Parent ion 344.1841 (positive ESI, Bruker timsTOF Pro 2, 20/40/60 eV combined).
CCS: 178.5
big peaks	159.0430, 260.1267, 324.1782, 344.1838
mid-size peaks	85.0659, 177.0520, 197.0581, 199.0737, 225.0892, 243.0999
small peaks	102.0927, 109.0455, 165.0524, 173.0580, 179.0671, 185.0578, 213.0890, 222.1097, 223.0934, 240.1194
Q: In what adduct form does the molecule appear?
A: [M+H]+
Q: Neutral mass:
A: 343.1759
Q: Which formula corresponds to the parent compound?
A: C18H24F3NO2
Q: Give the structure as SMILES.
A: C1COCCC1(CNC(=O)C(C)CC)c1cccc(C(F)(F)F)c1
Q: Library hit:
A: 2-methyl-N-({4-[3-(trifluoromethyl)phenyl]oxan-4-yl}methyl)butanamide
